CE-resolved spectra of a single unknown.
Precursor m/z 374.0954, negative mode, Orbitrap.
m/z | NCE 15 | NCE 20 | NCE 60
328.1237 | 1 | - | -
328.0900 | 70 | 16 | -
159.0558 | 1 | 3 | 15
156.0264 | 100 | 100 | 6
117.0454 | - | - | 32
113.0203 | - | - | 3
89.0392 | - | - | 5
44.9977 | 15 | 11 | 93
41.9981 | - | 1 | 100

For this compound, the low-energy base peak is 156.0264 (C7H4F2NO-) and the high-energy base peak is 41.9981 (CNO-).
Q: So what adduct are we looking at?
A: [M+HCOO]-
Q: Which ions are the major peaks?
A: 328.0900 C17H12F2N3O2-, 159.0558 C9H7N2O-, 156.0264 C7H4F2NO-, 117.0454 C7H5N2-, 41.9981 CNO-
Q: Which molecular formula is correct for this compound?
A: C17H13F2N3O2
Q: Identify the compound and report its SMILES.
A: O=C(NCCc1nnc(-c2ccccc2)o1)c1ccc(F)c(F)c1
